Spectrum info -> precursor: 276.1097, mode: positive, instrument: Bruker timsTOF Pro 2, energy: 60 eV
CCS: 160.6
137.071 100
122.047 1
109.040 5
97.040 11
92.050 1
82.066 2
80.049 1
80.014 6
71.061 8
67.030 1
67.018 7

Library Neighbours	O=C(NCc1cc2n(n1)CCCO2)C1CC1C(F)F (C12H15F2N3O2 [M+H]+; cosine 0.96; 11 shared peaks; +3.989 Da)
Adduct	[M+H]+
Formula	C12H13N5O3
Precursor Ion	C12H14N5O3+
Name	3-nitro-N-({5H,6H,7H-pyrazolo[3,2-b][1,3]oxazin-2-yl}methyl)pyridin-2-amine
Smiles	O=[N+]([O-])c1cccnc1NCc1cc2n(n1)CCCO2
